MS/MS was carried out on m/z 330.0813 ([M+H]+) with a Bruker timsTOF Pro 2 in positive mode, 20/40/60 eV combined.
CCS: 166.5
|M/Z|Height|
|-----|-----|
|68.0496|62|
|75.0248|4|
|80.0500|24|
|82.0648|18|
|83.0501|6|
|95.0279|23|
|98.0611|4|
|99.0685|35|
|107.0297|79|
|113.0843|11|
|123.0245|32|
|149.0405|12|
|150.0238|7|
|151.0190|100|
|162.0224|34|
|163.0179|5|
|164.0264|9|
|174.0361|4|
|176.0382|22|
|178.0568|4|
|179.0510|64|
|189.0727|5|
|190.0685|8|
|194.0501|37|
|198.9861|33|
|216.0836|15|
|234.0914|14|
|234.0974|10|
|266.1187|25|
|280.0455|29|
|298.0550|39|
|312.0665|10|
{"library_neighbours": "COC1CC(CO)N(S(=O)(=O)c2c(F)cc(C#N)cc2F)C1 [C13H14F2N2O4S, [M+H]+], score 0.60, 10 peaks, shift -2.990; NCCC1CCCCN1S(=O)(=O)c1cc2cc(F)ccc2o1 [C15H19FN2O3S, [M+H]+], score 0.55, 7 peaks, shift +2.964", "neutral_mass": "329.0733", "candidate_formulas": "C15H12FN5OS (-1.9 ppm), C14H16FNO5S (+2.1 ppm), C15H9F2N5O2 (+4.8 ppm), C7H16F4N3O5P (-7.1 ppm); 72 CHNOPSFCl formulas within 10 ppm", "formula": "C14H16FNO5S", "rdbe": "7", "groups": "alcohol, methoxy, sulfonamide, benzene ring, pyrrolidine, furan, aryl fluoride", "smiles": "COC1CC(CO)N(S(=O)(=O)c2cc3cc(F)ccc3o2)C1", "name": "[(2S,4R)-1-[(5-fluoro-1-benzofuran-2-yl)sulfonyl]-4-methoxypyrrolidin-2-yl]methanol"}
